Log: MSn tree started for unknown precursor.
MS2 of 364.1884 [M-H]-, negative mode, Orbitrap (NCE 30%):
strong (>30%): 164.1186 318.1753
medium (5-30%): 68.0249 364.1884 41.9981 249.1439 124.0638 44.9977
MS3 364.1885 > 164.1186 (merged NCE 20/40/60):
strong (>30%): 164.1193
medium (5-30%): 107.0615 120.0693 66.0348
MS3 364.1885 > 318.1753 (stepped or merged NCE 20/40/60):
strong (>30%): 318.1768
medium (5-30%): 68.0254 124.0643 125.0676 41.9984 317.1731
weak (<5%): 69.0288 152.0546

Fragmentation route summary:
C19H22N7O- -(C10H8N4O)-> C9H14N3-
Question: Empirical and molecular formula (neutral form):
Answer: C19H23N7O
Question: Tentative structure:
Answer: Cc1[nH]ncc1C1CCN(C(=O)Nc2cccc(-c3ncn(C)n3)c2)CC1
